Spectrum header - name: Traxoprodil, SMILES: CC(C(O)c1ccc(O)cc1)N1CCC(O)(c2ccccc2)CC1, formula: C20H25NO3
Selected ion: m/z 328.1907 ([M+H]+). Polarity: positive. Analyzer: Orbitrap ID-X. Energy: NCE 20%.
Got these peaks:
peaks = [(56.049, 3, "C3H6N+"), (160.112, 24, "C11H14N+"), (292.171, 4, "C20H22NO+"), (310.181, 100, "C20H24NO2+"), (328.192, 27, "C20H26NO3+")]
